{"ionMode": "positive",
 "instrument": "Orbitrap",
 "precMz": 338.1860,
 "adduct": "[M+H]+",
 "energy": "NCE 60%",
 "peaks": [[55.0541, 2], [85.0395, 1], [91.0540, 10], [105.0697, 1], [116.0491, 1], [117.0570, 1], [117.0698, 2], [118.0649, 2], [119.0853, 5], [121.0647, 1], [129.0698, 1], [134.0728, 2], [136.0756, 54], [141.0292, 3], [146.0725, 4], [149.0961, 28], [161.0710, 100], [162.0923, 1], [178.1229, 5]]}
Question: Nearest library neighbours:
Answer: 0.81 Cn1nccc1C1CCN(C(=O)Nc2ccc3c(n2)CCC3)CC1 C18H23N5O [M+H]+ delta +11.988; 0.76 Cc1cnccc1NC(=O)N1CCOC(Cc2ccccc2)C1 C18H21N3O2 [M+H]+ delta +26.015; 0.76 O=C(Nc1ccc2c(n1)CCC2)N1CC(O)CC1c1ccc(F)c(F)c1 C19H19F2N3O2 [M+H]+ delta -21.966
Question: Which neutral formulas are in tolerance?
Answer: C20H23N3O2 (-0.9 ppm), C17H27ClF3N (+0.9 ppm), C15H23F4N3O (+3.0 ppm); 14 CHNOPSFCl formulas within 5 ppm
Question: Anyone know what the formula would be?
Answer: C20H23N3O2
Question: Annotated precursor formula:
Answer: C20H24N3O2+
Question: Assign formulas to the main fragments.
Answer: 161.0710 C9H9N2O+, 149.0961 C10H13O+, 91.0540 C7H7+
Question: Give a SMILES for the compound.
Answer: c12nc(NC(=O)N3CCc4ccc(OC)cc4CC3)ccc1CCC2
